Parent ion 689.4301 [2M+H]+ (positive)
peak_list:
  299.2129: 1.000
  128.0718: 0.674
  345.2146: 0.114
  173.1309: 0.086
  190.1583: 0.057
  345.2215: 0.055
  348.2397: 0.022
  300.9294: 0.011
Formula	C20H28N2O3
Precursor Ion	C40H57N4O6+
Rdbe	8
Smiles	O=C(CN1CCCC1C(=O)O)NCC1(c2ccccc2)CCCCC1
Instrument	Bruker timsTOF Pro 2
Collision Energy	60 eV
